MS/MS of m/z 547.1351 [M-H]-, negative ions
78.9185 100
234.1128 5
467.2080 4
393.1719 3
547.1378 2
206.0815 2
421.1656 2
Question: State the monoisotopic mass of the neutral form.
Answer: 548.1423
Question: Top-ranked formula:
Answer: C28H29BrN4O3
Question: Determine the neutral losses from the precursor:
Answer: BrH (hydrogen bromide) to 467.2080
Question: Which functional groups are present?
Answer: ester, ketone, aniline nitrogen, benzene ring, pyridine
Question: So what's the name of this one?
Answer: Zaurategrast ethyl ester
Question: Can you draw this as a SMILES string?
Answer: CCOC(=O)C(Cc1ccc(Nc2nccc3ccncc23)cc1)NC1=C(Br)C(=O)C12CCCCC2
Question: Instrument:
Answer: Orbitrap ID-X
Question: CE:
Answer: NCE 20%
